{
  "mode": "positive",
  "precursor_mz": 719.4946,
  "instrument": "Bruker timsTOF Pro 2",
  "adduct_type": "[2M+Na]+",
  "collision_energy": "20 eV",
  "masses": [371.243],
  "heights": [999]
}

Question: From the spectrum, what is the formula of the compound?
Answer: C19H32N4O2
